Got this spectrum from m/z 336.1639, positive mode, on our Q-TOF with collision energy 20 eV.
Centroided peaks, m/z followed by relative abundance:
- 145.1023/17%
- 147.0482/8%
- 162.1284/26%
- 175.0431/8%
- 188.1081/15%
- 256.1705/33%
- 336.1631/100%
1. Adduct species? [M+H]+
2. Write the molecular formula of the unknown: C18H25NO3S
3. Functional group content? amide; benzene ring; pyrrolidine
4. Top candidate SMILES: CC1CC(c2ccccc2)CN1C(=O)CC1(CS(C)(=O)=O)CC1
